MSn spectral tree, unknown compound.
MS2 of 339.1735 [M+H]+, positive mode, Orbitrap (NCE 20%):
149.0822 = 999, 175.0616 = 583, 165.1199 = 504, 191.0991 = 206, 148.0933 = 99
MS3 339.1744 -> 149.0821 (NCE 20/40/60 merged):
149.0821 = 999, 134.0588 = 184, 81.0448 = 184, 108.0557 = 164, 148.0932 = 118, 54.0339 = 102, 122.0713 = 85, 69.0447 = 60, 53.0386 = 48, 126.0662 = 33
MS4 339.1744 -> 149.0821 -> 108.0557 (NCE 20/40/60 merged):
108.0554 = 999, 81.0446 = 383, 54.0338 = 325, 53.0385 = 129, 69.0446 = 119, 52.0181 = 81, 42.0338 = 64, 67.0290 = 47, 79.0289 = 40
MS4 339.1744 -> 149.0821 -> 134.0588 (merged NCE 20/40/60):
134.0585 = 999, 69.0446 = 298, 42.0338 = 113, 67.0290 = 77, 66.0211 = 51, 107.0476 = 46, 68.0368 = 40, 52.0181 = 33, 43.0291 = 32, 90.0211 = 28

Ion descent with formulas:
C15H21F2N6O+ -(C8H12F2N2O)-> C7H9N4+ -(C2H3N)-> C5H6N3+
C15H21F2N6O+ -(C8H12F2N2O)-> C7H9N4+ -(CH3)-> C6H6N4+
{"formula": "C15H20F2N6O", "smiles": "Cc1cc2nccc(NC(=O)NC3CCN(CC(F)F)CC3)n2n1"}
